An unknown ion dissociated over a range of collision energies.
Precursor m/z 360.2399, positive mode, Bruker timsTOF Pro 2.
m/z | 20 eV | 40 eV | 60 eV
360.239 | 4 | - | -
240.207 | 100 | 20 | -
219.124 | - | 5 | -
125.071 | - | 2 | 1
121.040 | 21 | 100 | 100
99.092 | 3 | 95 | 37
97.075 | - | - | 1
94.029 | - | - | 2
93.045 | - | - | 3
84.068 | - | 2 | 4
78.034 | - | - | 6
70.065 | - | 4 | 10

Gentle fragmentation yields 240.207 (C13H26N3O+) as the main ion, while stronger fragmentation makes 121.040 (C6H5N2O+) the main ion.
Give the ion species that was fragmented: [M+H]+. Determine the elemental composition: C19H29N5O2. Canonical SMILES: CC1CCCC(NC(=O)CN2CCN(C(=O)Nc3cccnc3)CC2)C1. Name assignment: 4-{[(3-methylcyclohexyl)carbamoyl]methyl}-N-(pyridin-3-yl)piperazine-1-carboxamide.
